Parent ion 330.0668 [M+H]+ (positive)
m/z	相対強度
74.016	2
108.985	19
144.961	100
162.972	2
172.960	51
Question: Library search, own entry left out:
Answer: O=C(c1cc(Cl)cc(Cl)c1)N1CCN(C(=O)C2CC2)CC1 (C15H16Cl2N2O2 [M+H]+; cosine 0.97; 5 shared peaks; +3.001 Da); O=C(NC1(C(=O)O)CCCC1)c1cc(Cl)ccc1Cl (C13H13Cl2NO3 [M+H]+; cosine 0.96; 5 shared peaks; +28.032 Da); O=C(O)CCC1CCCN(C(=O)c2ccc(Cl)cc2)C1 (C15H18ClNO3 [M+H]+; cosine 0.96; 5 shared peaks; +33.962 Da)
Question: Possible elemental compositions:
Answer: C15H17Cl2NO3 (+3.0 ppm), C9H12ClN9OS (+6.4 ppm), C15H12N3O4P (+9.1 ppm); 82 CHNOPSFCl formulas within 10 ppm
Question: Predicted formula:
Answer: C15H17Cl2NO3
Question: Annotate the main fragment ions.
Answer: 144.961 C6H3Cl2+, 108.985 C6H2Cl+
Question: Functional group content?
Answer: ester, amide, benzene ring, piperidine, aryl chloride
Question: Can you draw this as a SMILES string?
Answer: C1(C(=O)OCC)CCCN(C(=O)c2cc(Cl)cc(Cl)c2)C1
Question: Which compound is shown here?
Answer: ethyl 1-(3,5-dichlorobenzoyl)piperidine-3-carboxylate
Question: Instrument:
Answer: Bruker timsTOF Pro 2
Question: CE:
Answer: 60 eV
Question: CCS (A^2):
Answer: 173.8
